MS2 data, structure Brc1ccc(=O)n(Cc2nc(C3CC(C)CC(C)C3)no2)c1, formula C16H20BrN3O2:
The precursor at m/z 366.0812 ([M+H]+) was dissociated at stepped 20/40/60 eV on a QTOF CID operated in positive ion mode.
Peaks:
# dominant (over 30%)
157.9604 [C5H5BrN+] 185.9553 [C6H5BrNO+] 213.9505
# intermediate (5 to 30%)
78.0347 [C5H4N+] 79.0423 [C5H5N+] 153.1392 [C9H17N2+] 155.9447 [C5H3BrN+] 366.0817 [C16H21BrN3O2+]
# minor (up to 5%)
69.0708 [C5H9+] 111.1176 [C8H15+] 119.0862 136.1125
Collision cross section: 183.1
